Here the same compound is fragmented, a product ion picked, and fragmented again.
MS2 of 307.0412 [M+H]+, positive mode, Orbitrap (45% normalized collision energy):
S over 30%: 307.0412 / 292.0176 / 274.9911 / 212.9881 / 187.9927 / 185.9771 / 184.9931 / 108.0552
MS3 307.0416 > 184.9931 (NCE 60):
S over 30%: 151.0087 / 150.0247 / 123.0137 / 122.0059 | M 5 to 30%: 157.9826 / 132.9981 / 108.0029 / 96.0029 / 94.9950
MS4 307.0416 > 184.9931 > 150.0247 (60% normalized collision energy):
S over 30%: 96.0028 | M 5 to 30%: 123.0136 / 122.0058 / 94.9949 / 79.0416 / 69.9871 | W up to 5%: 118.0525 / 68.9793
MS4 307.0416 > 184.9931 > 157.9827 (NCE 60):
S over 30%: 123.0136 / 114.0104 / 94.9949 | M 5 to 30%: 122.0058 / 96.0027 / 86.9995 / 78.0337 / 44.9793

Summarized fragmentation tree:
C13H12ClN4OS+ -(C6H6N2O)-> C7H6ClN2S+ -(Cl)-> C7H6N2S+
C13H12ClN4OS+ -(C6H6N2O)-> C7H6ClN2S+ -(CHN)-> C6H5ClNS+
- MolecularFormula: C13H11ClN4OS
- Putative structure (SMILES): COc1ccc(Cl)c2sc(NCc3ncccn3)nc12
- Can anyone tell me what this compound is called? 7-chloro-4-methoxy-N-[(pyrimidin-2-yl)methyl]-1,3-benzothiazol-2-amine
